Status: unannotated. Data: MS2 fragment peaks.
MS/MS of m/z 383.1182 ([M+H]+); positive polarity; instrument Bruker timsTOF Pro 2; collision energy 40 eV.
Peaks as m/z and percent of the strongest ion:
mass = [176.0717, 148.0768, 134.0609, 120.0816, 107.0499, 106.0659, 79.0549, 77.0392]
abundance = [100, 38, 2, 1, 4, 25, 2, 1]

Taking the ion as [M+H]+, the neutral mass is 383.1182 - 1.0073 = 382.1109 Da.
Taking C19H18N4O3S from the 152 candidates at 10 ppm (+2.5 ppm error, RDBE 13).
Annotated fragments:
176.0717 C10H10NO2+, loss of C9H9N3OS
148.0768 C9H10NO+, loss of C10H9N3O2S
107.0499 C7H7O+, loss of C12H12N4O2S
106.0659 C7H8N+, loss of C12H11N3O3S
Substructure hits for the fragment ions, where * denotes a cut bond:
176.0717 *C(=O)c1cc(NC(C)=O)ccc1C
148.0768 *c1cc(NC(C)=O)ccc1C
107.0499 *c1ccc(OC)cc1
106.0659 *Nc1ccc(C)c(*)c1
ID: COc1ccc(-c2nsc(NC(=O)c3cc(NC(C)=O)ccc3C)n2)cc1  FORMULA: C19H18N4O3S
